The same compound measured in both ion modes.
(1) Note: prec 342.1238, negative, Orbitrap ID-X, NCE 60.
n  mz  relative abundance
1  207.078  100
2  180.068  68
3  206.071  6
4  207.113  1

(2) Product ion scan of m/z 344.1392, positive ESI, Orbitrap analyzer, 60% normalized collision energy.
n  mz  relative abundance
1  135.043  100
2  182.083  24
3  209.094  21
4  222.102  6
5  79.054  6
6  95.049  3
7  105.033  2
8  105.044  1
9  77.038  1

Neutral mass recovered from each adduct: 343.1311 from 342.1238 as [M-H]-; 343.1319 from 344.1392 as [M+H]+.
FORMULA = C21H17N3O2
FRAGMENTS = from the [M-H]- precursor, 207.078 C13H9N3-; 206.071 C13H8N3-
SMILES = c1(NCc2ccc3c(c2)OCO3)cccc(-c2nc3ccccc3[nH]2)c1
